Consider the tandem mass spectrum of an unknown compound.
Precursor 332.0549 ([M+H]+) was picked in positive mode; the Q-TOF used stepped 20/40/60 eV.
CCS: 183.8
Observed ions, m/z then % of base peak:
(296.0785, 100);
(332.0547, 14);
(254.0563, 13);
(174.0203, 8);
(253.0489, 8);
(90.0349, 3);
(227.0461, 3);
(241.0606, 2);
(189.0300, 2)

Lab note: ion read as [M+H]+, so M = 332.0549 - 1.0073 = 331.0476 Da.
10 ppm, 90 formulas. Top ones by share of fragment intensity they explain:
C14H10ClN5O3 +1.2 ppm, 100%
C12H12ClF2N5S +1.9 ppm, 100%
C11H11ClFN5O4 -2.2 ppm, 100%
C9H11Cl2N9O +3.8 ppm, 100%
Fragment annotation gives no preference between C14H10ClN5O3 and C9H11Cl2N9O; C14H10ClN5O3 is the formula (+1.2 ppm, RDBE 12).
Key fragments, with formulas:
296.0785 C14H10N5O3+, loss of hydrogen chloride (ClH)
174.0203 C9H4NO3+, loss of C5H7ClN4
Compound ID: 2-[1-chloro-2-(1-methyl-1H-1,2,3-triazol-5-yl)ethenyl]-4-oxo-3,4-dihydroquinazoline-7-carboxylic acid; molecular formula C14H10ClN5O3; SMILES Cn1nncc1C=C(Cl)c1nc2cc(C(=O)O)ccc2c(=O)[nH]1
